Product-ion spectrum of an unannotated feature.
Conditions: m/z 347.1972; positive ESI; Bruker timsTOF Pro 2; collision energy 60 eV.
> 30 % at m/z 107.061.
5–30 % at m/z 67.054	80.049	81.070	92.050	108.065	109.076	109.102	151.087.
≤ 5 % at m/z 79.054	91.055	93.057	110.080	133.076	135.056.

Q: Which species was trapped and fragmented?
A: [M+H]+
Q: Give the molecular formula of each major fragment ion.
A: 109.102 C8H13+, 109.076 C6H9N2+, 107.061 C6H7N2+
Q: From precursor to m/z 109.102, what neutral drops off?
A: C11H14N2O4
Q: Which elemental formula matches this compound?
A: C19H26N2O4
Q: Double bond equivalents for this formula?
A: 8
Q: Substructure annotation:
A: carboxylic acid; amide; benzene ring
Q: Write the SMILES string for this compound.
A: CC(=O)Nc1ccc(NC(=O)C(C)(CC(=O)O)C2CCCCC2)cc1
Q: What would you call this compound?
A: 3-cyclohexyl-3-[(4-acetamidophenyl)carbamoyl]-3-methylpropanoic acid
